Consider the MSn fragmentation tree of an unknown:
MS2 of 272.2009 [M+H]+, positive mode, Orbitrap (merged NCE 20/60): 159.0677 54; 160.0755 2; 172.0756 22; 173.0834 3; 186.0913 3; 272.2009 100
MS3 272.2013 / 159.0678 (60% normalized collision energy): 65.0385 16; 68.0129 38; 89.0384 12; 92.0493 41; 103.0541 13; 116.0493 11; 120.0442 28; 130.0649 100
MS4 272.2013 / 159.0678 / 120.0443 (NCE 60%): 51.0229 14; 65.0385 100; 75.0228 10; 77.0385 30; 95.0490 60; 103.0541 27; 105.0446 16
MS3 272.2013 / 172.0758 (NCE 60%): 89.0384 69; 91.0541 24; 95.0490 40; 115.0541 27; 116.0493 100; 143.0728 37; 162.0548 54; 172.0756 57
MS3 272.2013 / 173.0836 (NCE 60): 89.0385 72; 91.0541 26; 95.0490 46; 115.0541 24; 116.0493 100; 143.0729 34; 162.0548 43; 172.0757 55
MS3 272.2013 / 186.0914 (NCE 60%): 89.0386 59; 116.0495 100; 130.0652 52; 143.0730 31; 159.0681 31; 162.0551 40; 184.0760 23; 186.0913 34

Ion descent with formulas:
C18H26NO+, minus C8H17 gives C10H9NO+, minus C3H3 gives C7H6NO+
C18H26NO+, minus C7H16 gives C11H10NO+
C18H26NO+, minus C7H15 gives C11H11NO+
C18H26NO+, minus C6H14 gives C12H12NO+
Predicted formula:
C18H25NO
Inferred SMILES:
CCCCCCCCCc1cc(=O)c2ccccc2[nH]1
Name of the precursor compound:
2-Nonylquinolin-4(1h)-One
